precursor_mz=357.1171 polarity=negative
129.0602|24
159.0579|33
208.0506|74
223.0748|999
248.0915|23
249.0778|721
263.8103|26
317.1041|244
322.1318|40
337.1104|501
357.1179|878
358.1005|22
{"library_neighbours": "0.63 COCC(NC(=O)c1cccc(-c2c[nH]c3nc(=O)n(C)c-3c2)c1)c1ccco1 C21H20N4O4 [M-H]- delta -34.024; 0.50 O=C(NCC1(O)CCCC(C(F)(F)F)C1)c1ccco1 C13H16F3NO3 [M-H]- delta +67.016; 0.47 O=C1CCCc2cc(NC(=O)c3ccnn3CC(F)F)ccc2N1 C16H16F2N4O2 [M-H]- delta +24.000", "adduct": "[M-H]-", "candidate_formulas": "C12H24ClFN4O3S (+0.6 ppm), C18H16F2N4O2 (+0.7 ppm), C10H23FN6O3S2 (-3.7 ppm); 92 CHNOPSFCl formulas within 10 ppm", "formula": "C18H16F2N4O2", "precursor_ion": "C18H15F2N4O2-", "neutral_losses": "FH (hydrogen fluoride) to 337.1104", "smiles": "Cn1c(=O)[nH]c2ncc(-c3cccc(C(=O)NC4(C(F)F)CC4)c3)cc21", "instrument": "Bruker timsTOF Pro 2", "collision_energy": "40 eV", "ccs": "192.6"}
